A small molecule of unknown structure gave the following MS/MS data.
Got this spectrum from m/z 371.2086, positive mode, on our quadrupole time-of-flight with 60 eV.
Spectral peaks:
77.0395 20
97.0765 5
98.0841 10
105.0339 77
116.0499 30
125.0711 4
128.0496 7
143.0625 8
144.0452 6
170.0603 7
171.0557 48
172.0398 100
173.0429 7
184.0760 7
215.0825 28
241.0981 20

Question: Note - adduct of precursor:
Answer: [M+H]+
Question: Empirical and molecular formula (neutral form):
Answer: C20H26N4O3
Question: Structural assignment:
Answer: CCN(CC)C(=O)CN1CCN(C(=O)c2cc(-c3ccccc3)on2)CC1
